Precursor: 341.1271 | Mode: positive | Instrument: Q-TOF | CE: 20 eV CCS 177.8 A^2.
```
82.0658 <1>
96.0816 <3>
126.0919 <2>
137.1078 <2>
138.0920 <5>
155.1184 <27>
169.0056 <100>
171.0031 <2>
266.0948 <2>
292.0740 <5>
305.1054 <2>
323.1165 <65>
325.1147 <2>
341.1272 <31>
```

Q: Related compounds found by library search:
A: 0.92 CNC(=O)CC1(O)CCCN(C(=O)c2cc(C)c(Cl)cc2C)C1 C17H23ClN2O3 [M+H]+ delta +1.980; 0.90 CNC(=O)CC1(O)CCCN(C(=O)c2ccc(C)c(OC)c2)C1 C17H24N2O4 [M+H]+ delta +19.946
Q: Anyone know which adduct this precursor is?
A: [M+H]+
Q: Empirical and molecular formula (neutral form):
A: C16H21ClN2O4
Q: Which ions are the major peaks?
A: 323.1165 C16H20ClN2O3+, 292.0740 C15H15ClNO3+, 169.0056 C8H6ClO2+, 155.1184 C8H15N2O+, 138.0920 C8H12NO+
Q: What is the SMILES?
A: CNC(=O)CC1(O)CCCN(C(=O)c2cc(Cl)ccc2OC)C1
